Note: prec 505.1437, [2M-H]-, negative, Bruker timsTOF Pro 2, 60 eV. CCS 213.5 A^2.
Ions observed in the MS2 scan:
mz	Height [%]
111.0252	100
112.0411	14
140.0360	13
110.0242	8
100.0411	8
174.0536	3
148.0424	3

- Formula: C12H12FNO4
- Top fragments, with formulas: 111.0252 C6H4FO-, 110.0242 C5H4NO2-, 100.0411 C4H6NO2-
- Best-matching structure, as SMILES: O=C(COc1ccccc1F)NC1(C(=O)O)CC1
- Which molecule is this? 1-[2-(2-fluorophenoxy)acetamido]cyclopropane-1-carboxylic acid
